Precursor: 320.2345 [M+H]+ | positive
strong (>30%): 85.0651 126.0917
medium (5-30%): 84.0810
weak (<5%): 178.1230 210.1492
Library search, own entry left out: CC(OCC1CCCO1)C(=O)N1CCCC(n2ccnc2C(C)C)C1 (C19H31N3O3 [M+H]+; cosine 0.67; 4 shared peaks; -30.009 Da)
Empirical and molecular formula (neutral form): C18H29N3O2
What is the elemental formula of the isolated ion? C18H30N3O2+
Annotate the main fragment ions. 126.0917 C7H12NO+, 85.0651 C5H9O+, 84.0810 C5H10N+
Candidate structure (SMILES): COC1(CC(=O)N2CCCC2Cn2ccnc2C(C)C)CCC1
MS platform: Bruker timsTOF Pro 2
Energy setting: 40 eV
Collision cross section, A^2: 174.9
